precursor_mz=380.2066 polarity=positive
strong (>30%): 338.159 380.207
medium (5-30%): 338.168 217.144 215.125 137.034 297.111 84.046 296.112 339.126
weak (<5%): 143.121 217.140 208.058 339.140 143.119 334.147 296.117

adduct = [M+Na]+
candidate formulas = C19H27N5O2 (+2.5 ppm), C15H32FNO7 (+3.1 ppm), C11H31N7O4S (+4.4 ppm), C16H33F2NO3S (+6.9 ppm), C17H26F3N5 (+9.4 ppm); 28 CHNOPSFCl formulas within 10 ppm
formula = C19H27N5O2
smiles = CC(C)Oc1cccc(C(=O)N2CCC(c3nncn3C(C)C)CC2)n1
name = 2-{4-[4-(propan-2-yl)-4H-1,2,4-triazol-3-yl]piperidine-1-carbonyl}-6-(propan-2-yloxy)pyridine
instrument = Bruker timsTOF Pro 2
collision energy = 40 eV
ccs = 189.6
